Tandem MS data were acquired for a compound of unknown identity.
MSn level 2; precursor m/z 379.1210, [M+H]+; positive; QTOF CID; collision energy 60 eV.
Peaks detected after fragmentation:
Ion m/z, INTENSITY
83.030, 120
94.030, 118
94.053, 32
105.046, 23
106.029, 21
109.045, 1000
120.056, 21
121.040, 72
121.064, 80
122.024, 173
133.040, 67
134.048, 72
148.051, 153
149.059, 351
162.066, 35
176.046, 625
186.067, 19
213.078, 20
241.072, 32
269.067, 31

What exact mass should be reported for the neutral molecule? 378.1128. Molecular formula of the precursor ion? C20H16FN4O3+. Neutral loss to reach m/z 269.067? C7H7F. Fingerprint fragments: 109.045 = fluorobenzyl. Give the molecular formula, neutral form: C20H15FN4O3. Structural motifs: amide, benzene ring, pyridine, imidazole, aryl fluoride. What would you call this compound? 2-[(2-fluorophenyl)methoxy]-N-(2-oxo-2,3-dihydro-1H-1,3-benzodiazol-5-yl)pyridine-3-carboxamide. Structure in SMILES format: O=C(Nc1ccc2[nH]c(=O)[nH]c2c1)c1cccnc1OCc1ccccc1F.
